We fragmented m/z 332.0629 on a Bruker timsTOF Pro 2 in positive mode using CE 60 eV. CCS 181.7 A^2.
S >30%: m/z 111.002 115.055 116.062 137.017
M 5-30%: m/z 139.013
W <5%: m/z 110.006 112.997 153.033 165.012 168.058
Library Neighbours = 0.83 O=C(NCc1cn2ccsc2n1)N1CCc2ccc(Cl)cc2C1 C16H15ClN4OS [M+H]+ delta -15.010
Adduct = [M+H]+
Formula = C16H14ClN3OS
Smiles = c1cc(Cl)ccc1C1(NC(=O)Cc2cn3ccsc3n2)CC1
